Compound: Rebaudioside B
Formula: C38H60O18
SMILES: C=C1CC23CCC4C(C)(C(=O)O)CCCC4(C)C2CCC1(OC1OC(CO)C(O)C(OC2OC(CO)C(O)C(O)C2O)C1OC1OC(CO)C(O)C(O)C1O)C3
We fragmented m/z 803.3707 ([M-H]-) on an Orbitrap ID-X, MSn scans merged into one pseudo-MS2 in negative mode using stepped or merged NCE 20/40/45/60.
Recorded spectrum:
317.2120; 100 (C20H29O3-)
59.0132; 17 (C2H3O2-)
71.0132; 16 (C3H3O2-)
413.2342; 13 (C25H33O5-)
113.0239; 11 (C5H5O3-)
101.0238; 11 (C4H5O3-)
479.2662; 11 (C26H39O8-)
85.0291; 10 (C4H5O2-)
112.0160; 7 (C5H4O3-)
641.3205; 7
89.0238; 6 (C3H5O3-)
803.3746; 5
95.0134; 3 (C5H3O2-)
83.0132; 3 (C4H3O2-)
125.0238; 3 (C6H5O3-)
73.0288; 3 (C3H5O2-)
443.2434; 3 (C26H35O6-)
97.0289; 3 (C5H5O2-)
143.0344; 3 (C6H7O4-)
99.0081; 3 (C4H3O3-)
